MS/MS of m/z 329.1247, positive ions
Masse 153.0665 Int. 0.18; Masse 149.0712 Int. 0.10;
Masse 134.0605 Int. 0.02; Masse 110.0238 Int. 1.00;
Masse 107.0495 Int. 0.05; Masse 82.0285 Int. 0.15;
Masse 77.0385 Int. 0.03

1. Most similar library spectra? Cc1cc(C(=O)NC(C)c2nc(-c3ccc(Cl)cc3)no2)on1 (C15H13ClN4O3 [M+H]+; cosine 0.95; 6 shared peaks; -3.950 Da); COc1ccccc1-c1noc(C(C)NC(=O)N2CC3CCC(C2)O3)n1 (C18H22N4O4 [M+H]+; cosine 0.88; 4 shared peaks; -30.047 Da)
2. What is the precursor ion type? [M+H]+
3. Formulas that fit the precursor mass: C16H16N4O4 (+0.8 ppm), C15H20O8 (+4.9 ppm), C16H21FO4S (+9.0 ppm); 58 CHNOPSFCl formulas within 10 ppm
4. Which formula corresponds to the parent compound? C16H16N4O4
5. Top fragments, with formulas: 153.0665 C7H9N2O2+; 149.0712 C8H9N2O+; 110.0238 C5H4NO2+; 107.0495 C7H7O+; 82.0285 C4H4NO+; 77.0385 C6H5+
6. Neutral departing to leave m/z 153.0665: C9H8N2O2
7. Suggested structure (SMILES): COc1cccc(-c2noc(C(C)NC(=O)c3cc(C)no3)n2)c1
8. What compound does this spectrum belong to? N-{1-[3-(3-methoxyphenyl)-1,2,4-oxadiazol-5-yl]ethyl}-3-methyl-1,2-oxazole-5-carboxamide
9. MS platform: Bruker timsTOF Pro 2
10. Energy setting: 40 eV
11. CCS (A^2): 180.0
